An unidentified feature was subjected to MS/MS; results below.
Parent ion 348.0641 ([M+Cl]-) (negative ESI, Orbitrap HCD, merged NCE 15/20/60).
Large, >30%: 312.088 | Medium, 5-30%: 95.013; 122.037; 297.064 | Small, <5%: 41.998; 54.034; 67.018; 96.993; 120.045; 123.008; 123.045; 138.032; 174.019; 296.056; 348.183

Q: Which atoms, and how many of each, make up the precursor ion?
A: C17H15ClNO5-
Q: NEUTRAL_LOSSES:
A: ClH (hydrogen chloride) to 312.088
Q: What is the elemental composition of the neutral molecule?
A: C17H15NO5
Q: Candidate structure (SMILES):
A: O(C)c1cc(OC)cc(C(=O)Nc2ccc3c(c2)COC3=O)c1
